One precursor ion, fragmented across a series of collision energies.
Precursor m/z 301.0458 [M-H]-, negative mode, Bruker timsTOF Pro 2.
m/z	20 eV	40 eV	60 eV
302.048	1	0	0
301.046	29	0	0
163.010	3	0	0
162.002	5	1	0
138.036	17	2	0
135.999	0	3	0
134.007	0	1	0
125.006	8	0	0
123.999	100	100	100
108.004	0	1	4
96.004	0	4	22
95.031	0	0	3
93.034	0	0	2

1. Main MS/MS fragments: 123.999 C6H4OS-, 96.004 C5H4S-
2. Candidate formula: C15H11FN2O2S
3. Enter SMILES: S(Cc1nnc(-c2cccc(F)c2)o1)c1ccccc1O
